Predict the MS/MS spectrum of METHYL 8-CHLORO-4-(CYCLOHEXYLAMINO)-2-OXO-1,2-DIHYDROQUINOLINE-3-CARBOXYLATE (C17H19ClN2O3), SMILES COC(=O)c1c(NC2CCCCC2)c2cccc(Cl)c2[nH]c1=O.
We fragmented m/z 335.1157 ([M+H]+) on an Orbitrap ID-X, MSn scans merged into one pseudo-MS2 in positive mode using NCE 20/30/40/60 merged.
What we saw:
55.0543 4 C4H7+
180.0212 4 C9H7ClNO+
195.0321 3 C9H8ClN2O+
207.0321 8 C10H8ClN2O+
219.0322 4 C11H8ClN2O+
221.0114 3 C10H6ClN2O2+
221.0710 3
222.0788 3 C14H10N2O+
231.0321 7 C12H8ClN2O+
239.0219 10 C10H8ClN2O3+
239.0370 2
244.0398 4
249.1021 3 C16H13N2O+
257.0475 39 C14H10ClN2O+
285.0789 88 C16H14ClN2O+
303.0894 100 C16H16ClN2O2+
335.1155 16 C17H20ClN2O3+
